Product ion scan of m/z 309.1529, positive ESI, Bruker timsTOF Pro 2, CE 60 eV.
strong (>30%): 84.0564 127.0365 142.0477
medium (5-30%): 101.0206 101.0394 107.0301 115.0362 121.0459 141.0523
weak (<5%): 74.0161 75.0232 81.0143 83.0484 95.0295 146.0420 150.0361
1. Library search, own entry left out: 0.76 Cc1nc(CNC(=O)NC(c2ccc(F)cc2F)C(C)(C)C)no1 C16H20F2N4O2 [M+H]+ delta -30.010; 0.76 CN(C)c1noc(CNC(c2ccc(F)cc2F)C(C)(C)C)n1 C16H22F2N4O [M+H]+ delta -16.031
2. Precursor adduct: [M+H]+
3. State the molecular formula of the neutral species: C15H18F2N4O
4. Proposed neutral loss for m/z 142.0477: C8H13N3O
5. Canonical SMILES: Cn1nncc1C(=O)NC(c1ccc(F)cc1F)C(C)(C)C
